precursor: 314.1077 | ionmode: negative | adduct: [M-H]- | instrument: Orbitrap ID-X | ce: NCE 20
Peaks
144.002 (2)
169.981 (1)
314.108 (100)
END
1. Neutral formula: C14H19ClFN3O2
2. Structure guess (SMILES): CC(O)CN1CCN(C(=O)Nc2cc(F)cc(Cl)c2)CC1
